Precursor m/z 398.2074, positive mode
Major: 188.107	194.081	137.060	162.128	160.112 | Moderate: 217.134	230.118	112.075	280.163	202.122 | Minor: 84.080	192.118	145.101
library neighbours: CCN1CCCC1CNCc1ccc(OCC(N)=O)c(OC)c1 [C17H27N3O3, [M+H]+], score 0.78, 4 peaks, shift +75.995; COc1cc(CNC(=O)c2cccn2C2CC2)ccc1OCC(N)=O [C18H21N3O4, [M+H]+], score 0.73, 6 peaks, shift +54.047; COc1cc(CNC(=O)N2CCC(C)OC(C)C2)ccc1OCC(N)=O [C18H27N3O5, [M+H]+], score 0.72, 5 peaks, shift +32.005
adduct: [M+H]+
formula: C22H27N3O4
smiles: COc1cc(CNC(=O)N2CCCC2Cc2ccccc2)ccc1OCC(N)=O
instrument: Orbitrap ID-X
collision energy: NCE 30%
